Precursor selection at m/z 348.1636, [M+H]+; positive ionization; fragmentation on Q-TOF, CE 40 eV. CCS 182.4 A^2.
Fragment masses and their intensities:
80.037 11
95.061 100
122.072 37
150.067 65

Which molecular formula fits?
C17H19F2N5O
Annotation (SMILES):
CN(C)c1cnc(C(=O)N2CCN(c3cccc(F)c3F)CC2)cn1
